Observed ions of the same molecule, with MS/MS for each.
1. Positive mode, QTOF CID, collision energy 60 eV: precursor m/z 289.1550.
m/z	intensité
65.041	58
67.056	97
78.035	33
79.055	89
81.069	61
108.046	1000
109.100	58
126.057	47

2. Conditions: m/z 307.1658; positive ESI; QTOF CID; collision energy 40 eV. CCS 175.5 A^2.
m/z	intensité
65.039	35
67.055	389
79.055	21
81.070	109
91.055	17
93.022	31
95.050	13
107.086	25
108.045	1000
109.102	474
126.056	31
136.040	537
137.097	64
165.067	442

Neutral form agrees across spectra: 306.1583 from 289.1550 as [M+H-H2O]+; 306.1585 from 307.1658 as [M+H]+.
{"formula": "C16H22N2O4", "fragments": "from the [M+H-H2O]+ precursor, 108.046 C6H6NO+, 81.069 C6H9+, 79.055 C6H7+, 67.056 C5H7+, 65.041 C5H5+", "smiles": "C1CCCCC1C(CNC(=O)c1cc(OC)ccn1)C(=O)O"}
